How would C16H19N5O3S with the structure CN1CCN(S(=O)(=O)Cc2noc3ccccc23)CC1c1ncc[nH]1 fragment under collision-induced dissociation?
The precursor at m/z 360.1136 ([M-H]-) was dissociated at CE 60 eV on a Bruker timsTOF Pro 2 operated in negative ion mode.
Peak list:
mz: 165.1146 relInt: 100, mz: 107.0492 relInt: 11, mz: 118.0310 relInt: 11, mz: 93.0464 relInt: 6, mz: 102.0365 relInt: 3, mz: 80.0378 relInt: 3
Collision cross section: 175.8
